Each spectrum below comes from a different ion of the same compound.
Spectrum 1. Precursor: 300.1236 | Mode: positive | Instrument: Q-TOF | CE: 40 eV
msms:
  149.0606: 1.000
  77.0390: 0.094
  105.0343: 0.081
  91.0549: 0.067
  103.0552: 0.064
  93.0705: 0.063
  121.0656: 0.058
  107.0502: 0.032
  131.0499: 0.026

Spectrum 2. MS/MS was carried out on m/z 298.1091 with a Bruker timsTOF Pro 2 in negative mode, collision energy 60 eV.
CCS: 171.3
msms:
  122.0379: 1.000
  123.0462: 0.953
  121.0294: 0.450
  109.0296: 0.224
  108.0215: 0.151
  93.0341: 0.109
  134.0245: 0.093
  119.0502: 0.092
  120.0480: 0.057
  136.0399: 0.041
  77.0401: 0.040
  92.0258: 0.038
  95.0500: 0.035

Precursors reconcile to 299.1163 from 300.1236 as [M+H]+, 299.1164 from 298.1091 as [M-H]-.
Formula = C17H17NO4
Fragments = from the [M-H]- precursor, 123.0462 C7H7O2-; 122.0379 C7H6O2-; 121.0294 C7H5O2-; 109.0296 C6H5O2-; 108.0215 C6H4O2-
Smiles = O=C(O)c1ccc(CNCc2cccc3c2OCCO3)cc1
